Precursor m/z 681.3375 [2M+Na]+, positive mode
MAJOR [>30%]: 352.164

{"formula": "C18H23N3O3", "precursor_ion": "C36H46N6NaO6+", "fragments": "352.164 C18H23N3NaO3+", "instrument": "Bruker timsTOF Pro 2", "collision_energy": "40 eV", "ccs": "264.1"}
